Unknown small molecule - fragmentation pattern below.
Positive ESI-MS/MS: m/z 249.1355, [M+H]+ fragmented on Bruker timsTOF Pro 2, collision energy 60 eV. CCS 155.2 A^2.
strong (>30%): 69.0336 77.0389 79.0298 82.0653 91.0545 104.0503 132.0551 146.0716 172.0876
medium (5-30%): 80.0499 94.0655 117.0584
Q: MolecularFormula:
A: C12H16N4O2
Q: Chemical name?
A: 6-[(3aR,7aR)-octahydrofuro[3,2-b]pyridin-4-yl]pyridazine-3-carboxamide
Q: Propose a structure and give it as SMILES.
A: NC(=O)c1ccc(N2CCCC3OCCC32)nn1
